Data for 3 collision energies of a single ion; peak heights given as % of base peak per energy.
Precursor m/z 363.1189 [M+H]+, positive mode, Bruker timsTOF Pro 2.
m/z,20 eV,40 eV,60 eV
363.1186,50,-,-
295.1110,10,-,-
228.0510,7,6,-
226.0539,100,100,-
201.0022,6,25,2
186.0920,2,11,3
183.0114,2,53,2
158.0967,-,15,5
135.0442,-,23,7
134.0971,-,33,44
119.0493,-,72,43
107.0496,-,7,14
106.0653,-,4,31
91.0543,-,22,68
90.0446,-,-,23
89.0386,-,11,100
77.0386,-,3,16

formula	C15H20F2N2O4S
smiles	CCNS(=O)(=O)c1ccc(C)c(C(=O)N2CCC(OC(F)F)C2)c1
